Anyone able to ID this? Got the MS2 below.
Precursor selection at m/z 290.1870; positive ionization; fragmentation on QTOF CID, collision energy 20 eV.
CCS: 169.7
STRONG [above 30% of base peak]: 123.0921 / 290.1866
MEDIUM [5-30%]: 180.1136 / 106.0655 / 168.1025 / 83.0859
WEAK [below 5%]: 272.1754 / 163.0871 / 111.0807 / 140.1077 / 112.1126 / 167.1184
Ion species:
[M+H]+
Label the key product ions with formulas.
272.1754 C16H22N3O+, 180.1136 C9H14N3O+, 168.1025 C9H14NO2+, 163.0871 C9H11N2O+, 123.0921 C7H11N2+, 111.0807 C7H11O+, 106.0655 C7H8N+, 83.0859 C6H11+
Neutral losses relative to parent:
H2O (water) to 272.1754
Which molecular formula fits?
C16H23N3O2
Determine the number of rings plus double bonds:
7
2D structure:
CC(NC(=O)CNC(=O)C1CCCCC1)c1ccccn1
